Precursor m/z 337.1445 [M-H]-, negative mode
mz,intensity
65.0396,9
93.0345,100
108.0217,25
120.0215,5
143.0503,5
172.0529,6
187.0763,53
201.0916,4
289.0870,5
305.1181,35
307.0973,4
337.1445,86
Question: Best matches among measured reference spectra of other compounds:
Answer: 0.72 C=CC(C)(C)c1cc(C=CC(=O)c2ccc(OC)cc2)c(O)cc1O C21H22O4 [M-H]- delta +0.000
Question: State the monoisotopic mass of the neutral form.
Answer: 338.1518
Question: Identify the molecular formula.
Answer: C21H22O4
Question: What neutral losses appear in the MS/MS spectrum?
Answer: CH4O (methanol) to 305.1181
Question: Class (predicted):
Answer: Linear 1,3-diarylpropanoids
Question: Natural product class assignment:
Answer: Shikimates and Phenylpropanoids > Flavonoids
Question: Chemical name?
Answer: Licochalcone E
Question: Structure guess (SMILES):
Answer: C=C(C)C(C)c1cc(C=CC(=O)c2ccc(O)cc2)c(OC)cc1O
Question: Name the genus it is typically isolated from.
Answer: Glycyrrhiza
Question: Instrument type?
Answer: Orbitrap ID-X, MSn scans merged into one pseudo-MS2
Question: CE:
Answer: stepped or merged NCE 20/40/45/60
